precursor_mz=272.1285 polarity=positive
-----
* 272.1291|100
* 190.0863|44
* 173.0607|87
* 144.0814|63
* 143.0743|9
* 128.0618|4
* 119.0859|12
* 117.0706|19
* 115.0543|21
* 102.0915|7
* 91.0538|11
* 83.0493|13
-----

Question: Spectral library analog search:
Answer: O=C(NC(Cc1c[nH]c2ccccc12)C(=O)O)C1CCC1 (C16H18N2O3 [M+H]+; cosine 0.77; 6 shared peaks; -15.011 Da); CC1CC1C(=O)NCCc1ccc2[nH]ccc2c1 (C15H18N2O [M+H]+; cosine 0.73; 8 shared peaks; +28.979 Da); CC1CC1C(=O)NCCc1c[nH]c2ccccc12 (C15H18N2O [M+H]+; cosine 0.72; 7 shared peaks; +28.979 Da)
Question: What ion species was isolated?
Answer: [M+H-H2O]+
Question: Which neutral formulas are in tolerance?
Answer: C9H19N7O2S (-1.1 ppm), C16H19NO4 (+1.3 ppm), C14H21F2NOS (+2.1 ppm), C10H20N5O3P (+4.9 ppm); 22 CHNOPSFCl formulas within 10 ppm
Question: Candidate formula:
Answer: C16H19NO4
Question: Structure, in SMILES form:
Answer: Cc1c(C(=O)NC2CC(O)C(O)C2)oc2c(C)cccc12
Question: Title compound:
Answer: N-[(1R,3R,4S)-3,4-dihydroxycyclopentyl]-3,7-dimethyl-1-benzofuran-2-carboxamide
Question: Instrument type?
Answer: Bruker timsTOF Pro 2
Question: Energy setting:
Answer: stepped 20/40/60 eV
Question: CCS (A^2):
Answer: 163.8
